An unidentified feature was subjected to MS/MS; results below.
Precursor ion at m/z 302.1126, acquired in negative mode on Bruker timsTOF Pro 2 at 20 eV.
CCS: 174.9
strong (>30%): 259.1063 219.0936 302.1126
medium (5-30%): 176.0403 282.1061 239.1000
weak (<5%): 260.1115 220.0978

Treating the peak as [M-H]- leaves a neutral of 302.1126 + 1.0073 = 303.1199 Da.
Taking C13H16F3N3O2 from the 32 candidates at 10 ppm (+1.4 ppm error, RDBE 6).
Fragment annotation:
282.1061 C13H14F2N3O2-, loss of hydrogen fluoride (FH)
259.1063 C12H14F3N2O-, loss of isocyanic acid (CHNO)
239.1000 C12H13F2N2O-, loss of CH2FNO
219.0936 C12H12FN2O-, loss of CH3F2NO
Matched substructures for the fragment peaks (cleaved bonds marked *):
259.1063 *Nc1cccc(C(=O)N(CCC)CC(F)(F)F)c1
Answer: C13H16F3N3O2, CCCN(CC(F)(F)F)C(=O)c1cccc(NC(N)=O)c1
